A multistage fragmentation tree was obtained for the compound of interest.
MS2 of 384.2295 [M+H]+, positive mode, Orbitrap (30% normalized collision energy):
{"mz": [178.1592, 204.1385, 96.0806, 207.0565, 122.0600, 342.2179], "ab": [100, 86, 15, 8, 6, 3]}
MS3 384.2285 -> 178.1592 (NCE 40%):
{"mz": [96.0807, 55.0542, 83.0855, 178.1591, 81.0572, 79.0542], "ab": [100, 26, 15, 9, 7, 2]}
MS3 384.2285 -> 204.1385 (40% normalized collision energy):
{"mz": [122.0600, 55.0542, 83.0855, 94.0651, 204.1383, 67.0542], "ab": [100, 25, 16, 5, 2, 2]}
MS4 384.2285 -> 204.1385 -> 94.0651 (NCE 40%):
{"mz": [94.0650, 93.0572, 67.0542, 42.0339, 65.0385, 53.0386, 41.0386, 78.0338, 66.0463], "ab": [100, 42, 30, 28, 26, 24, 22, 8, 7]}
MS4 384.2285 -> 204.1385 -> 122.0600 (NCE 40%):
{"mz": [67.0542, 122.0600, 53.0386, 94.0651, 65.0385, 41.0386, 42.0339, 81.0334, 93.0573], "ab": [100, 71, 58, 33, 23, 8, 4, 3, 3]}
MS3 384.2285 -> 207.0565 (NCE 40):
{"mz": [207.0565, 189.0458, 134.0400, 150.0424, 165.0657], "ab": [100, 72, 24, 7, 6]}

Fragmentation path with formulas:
C22H30N3O3+ -(C10H10N2O3)-> C12H20N+
C22H30N3O3+ -(C9H12N2O2)-> C13H18NO+ -(C7H10O)-> C6H8N+
C22H30N3O3+ -(C9H12N2O2)-> C13H18NO+ -(C6H10)-> C7H8NO+
Formula: C22H29N3O3
Smiles: COc1cc(NC(=O)c2cc(C)n(C3CCCCC3)c2C)ccc1NC(C)=O
